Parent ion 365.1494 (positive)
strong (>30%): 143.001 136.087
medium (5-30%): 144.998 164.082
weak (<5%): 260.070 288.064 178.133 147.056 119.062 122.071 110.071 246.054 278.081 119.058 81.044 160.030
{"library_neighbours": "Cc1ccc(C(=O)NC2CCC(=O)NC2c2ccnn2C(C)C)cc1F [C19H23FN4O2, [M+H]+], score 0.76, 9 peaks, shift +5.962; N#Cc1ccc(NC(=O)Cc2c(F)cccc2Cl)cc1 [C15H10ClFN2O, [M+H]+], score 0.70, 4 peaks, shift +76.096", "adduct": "[M+H]+", "neutral_mass": "364.1415", "formula": "C16H21ClN6O2", "fragments": "288.064 C13H11ClN5O+; 260.070 C12H11ClN5+; 164.082 C8H10N3O+; 143.001 C5H4ClN2O+; 136.087 C7H10N3+", "smiles": "CC(C)n1nccc1C1NC(=O)CCC1NC(=O)c1nn(C)cc1Cl", "instrument": "Bruker timsTOF Pro 2", "collision_energy": "40 eV", "ccs": "187.0"}
